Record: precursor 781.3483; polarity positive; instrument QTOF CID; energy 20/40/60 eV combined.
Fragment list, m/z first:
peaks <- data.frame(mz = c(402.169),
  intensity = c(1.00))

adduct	[2M+Na]+
neutral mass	379.1784
formula	C23H25NO4
